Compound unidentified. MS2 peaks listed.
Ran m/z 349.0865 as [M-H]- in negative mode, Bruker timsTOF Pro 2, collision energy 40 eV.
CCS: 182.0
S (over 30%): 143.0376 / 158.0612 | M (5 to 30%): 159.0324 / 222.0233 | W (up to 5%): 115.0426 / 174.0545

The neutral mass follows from [M-H]- as 349.0865 + 1.0073 = 350.0938 Da.
113 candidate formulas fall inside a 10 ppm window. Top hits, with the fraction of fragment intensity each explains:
C12H14F4N6S +0.3 ppm, 100%
C14H12F2N6O3 -0.3 ppm, 100%
C16H18N2O5S +0.4 ppm, 100%
No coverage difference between C16H18N2O5S and C12H14F4N6S was observed; formula = C16H18N2O5S (+0.4 ppm, RDBE 9).
The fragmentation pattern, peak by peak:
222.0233 C10H8NO3S-, loss of C6H9NO2
158.0612 C10H8NO-, loss of C6H9NO4S
Substructures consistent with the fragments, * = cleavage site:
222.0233 *S(=O)(=O)c1ccc(OC)c2cccnc12
158.0612 *c1ccc(OC)c2cccnc12
Identified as 1-[(5-methoxyquinolin-8-yl)sulfonyl]piperidine-2-carboxylic acid (C16H18N2O5S); SMILES: COc1ccc(S(=O)(=O)N2CCCCC2C(=O)O)c2ncccc12
The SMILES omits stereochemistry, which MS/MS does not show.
